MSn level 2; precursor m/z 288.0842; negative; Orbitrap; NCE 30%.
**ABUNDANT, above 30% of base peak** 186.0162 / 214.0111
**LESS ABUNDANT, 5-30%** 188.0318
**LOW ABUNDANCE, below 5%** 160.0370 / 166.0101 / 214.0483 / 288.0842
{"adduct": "[M-H]-", "formula": "C13H14F3NO3", "smiles": "N(C(=O)OC(C)(C)C)c1cc(C=O)cc(C(F)(F)F)c1"}
